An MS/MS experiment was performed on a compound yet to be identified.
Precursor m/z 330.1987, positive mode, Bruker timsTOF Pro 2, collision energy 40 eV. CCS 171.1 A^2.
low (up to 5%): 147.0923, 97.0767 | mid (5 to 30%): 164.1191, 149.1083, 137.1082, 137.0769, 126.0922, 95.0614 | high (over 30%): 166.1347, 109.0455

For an [M+H]+ ion, the uncharged species has mass 330.1987 - 1.0073 = 329.1914 Da.
24 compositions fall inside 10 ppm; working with C19H24FN3O (+3.3 ppm; RDBE 9).
Sub-formulas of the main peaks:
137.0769 C9H10F+, loss of C10H15N3O
126.0922 C7H12NO+, loss of C12H13FN2
109.0455 C7H6F+, loss of C12H19N3O; fluorobenzyl
97.0767 C5H9N2+, loss of C14H16FNO
Substructure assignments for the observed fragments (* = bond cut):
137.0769 *C(C)Cc1cccc(F)c1
126.0922 *C1CCN(C(=O)C(*)C)C1
109.0455 *Cc1cccc(F)c1
97.0767 *Cc1cnn(C)c1
Taken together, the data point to c1c(F)cccc1CC(C)C(=O)N1CCC(Cc2cnn(C)c2)C1 (C19H24FN3O).
